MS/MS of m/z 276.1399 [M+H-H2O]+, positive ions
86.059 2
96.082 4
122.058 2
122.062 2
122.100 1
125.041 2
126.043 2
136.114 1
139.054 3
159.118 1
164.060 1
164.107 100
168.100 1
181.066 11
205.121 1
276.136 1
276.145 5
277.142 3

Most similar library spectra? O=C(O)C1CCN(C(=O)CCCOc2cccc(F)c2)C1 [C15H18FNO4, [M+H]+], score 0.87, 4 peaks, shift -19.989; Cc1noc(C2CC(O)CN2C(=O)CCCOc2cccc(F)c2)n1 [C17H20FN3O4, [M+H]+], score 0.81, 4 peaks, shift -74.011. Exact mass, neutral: 293.1427. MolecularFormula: C16H20FNO3. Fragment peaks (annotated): 181.066 C10H10FO2+; 164.107 C10H14NO+; 96.082 C6H10N+. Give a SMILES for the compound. c1cccc(F)c1OCCCC(=O)N1CC(O)C2(CC2)C1. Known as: 4-(2-fluorophenoxy)-1-{7-hydroxy-5-azaspiro[2.4]heptan-5-yl}butan-1-one. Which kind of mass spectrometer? Bruker timsTOF Pro 2. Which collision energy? 20 eV. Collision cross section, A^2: 161.6.
